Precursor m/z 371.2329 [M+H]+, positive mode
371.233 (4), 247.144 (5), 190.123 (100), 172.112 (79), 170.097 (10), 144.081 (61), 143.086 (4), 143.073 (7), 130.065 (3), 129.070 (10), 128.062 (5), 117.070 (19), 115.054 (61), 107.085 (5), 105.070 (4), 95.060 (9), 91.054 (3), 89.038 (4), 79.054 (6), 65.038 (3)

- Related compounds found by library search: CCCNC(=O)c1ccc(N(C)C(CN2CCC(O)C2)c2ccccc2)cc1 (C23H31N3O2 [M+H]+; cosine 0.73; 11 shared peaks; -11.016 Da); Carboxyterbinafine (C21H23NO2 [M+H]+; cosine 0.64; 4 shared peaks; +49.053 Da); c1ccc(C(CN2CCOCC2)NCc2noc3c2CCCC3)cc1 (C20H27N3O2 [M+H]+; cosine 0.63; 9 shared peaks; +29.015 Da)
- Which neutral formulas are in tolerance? C22H30N2O3 (-0.1 ppm), C13H32FN6O3P (-0.4 ppm), C17H30F4N2O2 (+3.5 ppm); 22 CHNOPSFCl formulas within 5 ppm
- Which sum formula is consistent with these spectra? C22H30N2O3
- Interpreted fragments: 190.123 C12H16NO+; 172.112 C12H14N+; 144.081 C10H10N+; 117.070 C9H9+; 115.054 C9H7+
- Structure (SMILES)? O=C(CCC1CCCC1)NCC(=O)N1CCCC2(C1)OCc1ccccc12
- MS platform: Orbitrap ID-X, MSn scans merged into one pseudo-MS2
- CE: stepped or merged NCE 15/20/30/40/60
